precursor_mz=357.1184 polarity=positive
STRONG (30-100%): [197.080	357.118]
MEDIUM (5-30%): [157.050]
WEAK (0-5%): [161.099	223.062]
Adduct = [M+Na]+
Neutral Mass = 334.1291
Formula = C16H14N8O
Smiles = O=C(NCc1nncn1-c1ccccc1)Nc1nc2ccccn2n1
Instrument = Bruker timsTOF Pro 2
Collision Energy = stepped 20/40/60 eV
Ccs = 186.7
